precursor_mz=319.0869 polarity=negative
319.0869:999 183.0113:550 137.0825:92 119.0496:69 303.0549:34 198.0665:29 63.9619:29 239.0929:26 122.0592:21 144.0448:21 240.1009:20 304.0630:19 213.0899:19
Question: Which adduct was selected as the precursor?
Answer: [M-H]-
Question: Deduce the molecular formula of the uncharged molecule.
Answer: C14H16N4O3S
Question: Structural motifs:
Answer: sulfonamide, benzene ring, pyrimidine
Question: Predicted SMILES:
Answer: CN(C)c1ncc(NS(=O)(=O)c2ccc3c(c2)CCO3)cn1
Question: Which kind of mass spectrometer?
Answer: Orbitrap ID-X
Question: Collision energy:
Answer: merged NCE 20/60
